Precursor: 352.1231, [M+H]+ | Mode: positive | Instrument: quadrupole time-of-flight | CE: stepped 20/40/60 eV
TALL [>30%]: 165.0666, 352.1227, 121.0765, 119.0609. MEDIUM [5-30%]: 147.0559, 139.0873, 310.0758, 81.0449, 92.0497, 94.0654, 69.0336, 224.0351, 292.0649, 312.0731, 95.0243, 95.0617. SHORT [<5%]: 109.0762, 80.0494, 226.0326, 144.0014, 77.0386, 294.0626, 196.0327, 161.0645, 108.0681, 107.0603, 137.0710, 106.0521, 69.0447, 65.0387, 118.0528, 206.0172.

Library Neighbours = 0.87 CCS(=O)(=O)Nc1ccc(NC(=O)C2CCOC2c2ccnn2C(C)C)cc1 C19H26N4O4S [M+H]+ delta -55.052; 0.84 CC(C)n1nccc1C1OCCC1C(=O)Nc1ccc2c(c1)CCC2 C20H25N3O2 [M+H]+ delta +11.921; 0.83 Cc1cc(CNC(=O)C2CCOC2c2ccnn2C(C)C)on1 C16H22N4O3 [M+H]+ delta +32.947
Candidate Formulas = C17H19ClFN3O2 (+2.4 ppm), C13H17F4N5S (+5.0 ppm), C14H17N5O6 (-5.9 ppm), C15H27ClNO2PS (-8.7 ppm), C11H18FN5O7 (-9.1 ppm); 78 CHNOPSFCl formulas within 10 ppm
Formula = C17H19ClFN3O2
Precursor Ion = C17H20ClFN3O2+
Smiles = CC(C)n1nccc1C1OCCC1C(=O)Nc1ccc(F)c(Cl)c1
Name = (2S,3S)-N-(3-chloro-4-fluorophenyl)-2-[1-(propan-2-yl)-1H-pyrazol-5-yl]oxolane-3-carboxamide
